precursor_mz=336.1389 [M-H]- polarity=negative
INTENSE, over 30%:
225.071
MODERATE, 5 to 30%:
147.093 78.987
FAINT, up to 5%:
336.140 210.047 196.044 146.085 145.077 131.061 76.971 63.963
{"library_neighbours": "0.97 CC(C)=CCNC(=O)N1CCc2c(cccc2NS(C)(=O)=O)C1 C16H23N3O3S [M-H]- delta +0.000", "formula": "C16H23N3O3S", "rdbe": "7", "smiles": "CS(=O)(=O)Nc1cccc2c1CCN(C(=O)NCC1CCC1)C2", "instrument": "Bruker timsTOF Pro 2", "collision_energy": "40 eV", "ccs": "188.4"}
